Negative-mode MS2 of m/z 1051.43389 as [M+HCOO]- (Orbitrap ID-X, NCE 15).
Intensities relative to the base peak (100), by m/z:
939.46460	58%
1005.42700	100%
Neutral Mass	1006.4365
Formula	C43H66N12O12S2
Fragments	1005.42700 C43H65N12O12S2-
Np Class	Amino acids and Peptides > Oligopeptides
Groups	amide, lactam, phenol, primary amine, benzene ring, pyrrolidine
Smiles	CCC(C)C1NC(=O)C(Cc2ccc(O)cc2)NC(=O)C(N)CSSCC(C(=O)N2CCCC2C(=O)NC(CC(C)C)C(=O)NCC(N)=O)NC(=O)C(CC(N)=O)NC(=O)C(CCC(N)=O)NC1=O
Name	oxystin
